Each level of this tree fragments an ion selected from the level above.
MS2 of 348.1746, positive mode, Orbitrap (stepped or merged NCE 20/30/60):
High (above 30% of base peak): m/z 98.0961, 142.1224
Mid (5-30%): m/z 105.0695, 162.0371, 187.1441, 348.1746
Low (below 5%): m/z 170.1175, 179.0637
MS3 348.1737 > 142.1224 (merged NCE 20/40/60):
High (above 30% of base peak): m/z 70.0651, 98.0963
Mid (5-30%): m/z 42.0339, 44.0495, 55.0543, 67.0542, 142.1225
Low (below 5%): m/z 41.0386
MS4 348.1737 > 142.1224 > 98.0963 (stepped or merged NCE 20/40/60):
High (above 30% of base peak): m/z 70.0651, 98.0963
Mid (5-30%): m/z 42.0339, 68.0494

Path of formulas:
C18H26N3O2S+ -(C10H10N2OS)-> C8H16NO+ -(C2H4O)-> C6H12N+
Question: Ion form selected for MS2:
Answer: [M+H]+
Question: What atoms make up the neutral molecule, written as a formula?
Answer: C18H25N3O2S
Question: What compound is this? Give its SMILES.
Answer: O=C(CN1CCCCC1CCO)NCCc1nc2ccccc2s1
